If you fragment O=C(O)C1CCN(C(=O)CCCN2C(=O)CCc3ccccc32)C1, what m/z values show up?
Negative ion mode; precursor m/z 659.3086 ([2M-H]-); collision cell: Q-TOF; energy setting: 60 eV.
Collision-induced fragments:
+++ (> 30 %): [114.057 [C5H8NO2-], 146.063 [C9H8NO-], 329.150 [C18H21N2O4-]]
++ (5–30 %): [146.068]
Collision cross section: 247.7
